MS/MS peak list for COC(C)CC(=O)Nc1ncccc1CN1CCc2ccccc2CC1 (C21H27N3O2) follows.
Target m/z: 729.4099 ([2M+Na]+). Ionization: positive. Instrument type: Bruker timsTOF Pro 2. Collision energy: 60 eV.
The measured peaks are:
>30%: [229.095 [C11H14N2NaO2+]	376.201 [C21H27N3NaO2+]]
5-30%: [197.070 [C10H10N2NaO+]	129.044 [C8H5N2+]]
